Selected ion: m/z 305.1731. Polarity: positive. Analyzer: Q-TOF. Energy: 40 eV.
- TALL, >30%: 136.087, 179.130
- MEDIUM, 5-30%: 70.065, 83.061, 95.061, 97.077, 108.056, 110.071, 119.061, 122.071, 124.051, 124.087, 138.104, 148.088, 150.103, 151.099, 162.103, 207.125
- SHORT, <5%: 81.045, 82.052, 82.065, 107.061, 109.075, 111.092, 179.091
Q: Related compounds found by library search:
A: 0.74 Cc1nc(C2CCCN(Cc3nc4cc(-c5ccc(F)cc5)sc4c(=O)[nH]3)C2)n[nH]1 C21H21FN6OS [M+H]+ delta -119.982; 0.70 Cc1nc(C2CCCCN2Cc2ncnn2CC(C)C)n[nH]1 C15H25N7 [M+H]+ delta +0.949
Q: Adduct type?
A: [M+H]+
Q: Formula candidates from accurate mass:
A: C19H25FS (-0.9 ppm), C16H23F3O2 (+2.7 ppm), C14H20N6O2 (+3.5 ppm), C9H21ClN10 (+6.3 ppm), C9H18F2N10 (-8.5 ppm); 22 CHNOPSFCl formulas within 10 ppm
Q: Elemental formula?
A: C14H20N6O2
Q: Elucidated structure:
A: CCc1noc(C(C)N2CCN(c3cnn(C)c3)C(=O)C2)n1
